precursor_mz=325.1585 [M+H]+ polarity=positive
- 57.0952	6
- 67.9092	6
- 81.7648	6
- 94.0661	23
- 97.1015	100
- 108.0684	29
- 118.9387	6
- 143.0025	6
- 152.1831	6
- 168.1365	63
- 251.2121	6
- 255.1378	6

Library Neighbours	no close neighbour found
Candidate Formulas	C16H24N2O3S (+1.4 ppm), C12H24N2O8 (-6.3 ppm), C14H23F3N2OS (+9.0 ppm), C12H20N8OS (+9.7 ppm); 40 CHNOPSFCl formulas within 10 ppm
Formula	C16H24N2O3S
Fragments	168.1365 C10H18NO+; 97.1015 C7H13+; 94.0661 C6H8N+
Rdbe	6
Groups	amide, aniline nitrogen, sulfonamide, benzene ring
Smiles	CC1CCCC(C(=O)NCCS(=O)(=O)Nc2ccccc2)C1
Instrument	Bruker timsTOF Pro 2
Collision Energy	60 eV
Ccs	193.5
